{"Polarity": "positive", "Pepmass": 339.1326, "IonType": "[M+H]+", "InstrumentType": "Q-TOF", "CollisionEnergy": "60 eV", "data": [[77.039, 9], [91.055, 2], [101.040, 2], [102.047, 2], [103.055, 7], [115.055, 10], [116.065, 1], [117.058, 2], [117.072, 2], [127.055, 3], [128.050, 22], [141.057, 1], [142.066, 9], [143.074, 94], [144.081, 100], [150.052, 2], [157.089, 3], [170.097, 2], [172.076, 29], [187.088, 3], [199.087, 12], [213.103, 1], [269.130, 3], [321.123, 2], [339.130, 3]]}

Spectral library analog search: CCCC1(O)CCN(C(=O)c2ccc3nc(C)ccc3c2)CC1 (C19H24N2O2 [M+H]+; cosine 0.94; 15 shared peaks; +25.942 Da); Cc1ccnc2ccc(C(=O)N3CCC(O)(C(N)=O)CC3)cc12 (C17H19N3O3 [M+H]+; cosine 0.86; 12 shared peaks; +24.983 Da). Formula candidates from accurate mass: C9H19ClF4N6O (+2.4 ppm), C17H17F3N2O2 (+3.3 ppm), C14H21ClF6 (+5.1 ppm); 69 CHNOPSFCl formulas within 10 ppm. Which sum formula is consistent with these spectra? C17H17F3N2O2. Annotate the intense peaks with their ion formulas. 269.130 C16H17N2O2+; 199.087 C12H11N2O+; 172.076 C11H10NO+; 144.081 C10H10N+; 143.074 C10H9N+; 128.050 C6H7FNO+; 103.055 C5H8FO+. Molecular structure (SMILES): Cc1ccc2cc(C(=O)N3CCC(O)(C(F)(F)F)CC3)ccc2n1.
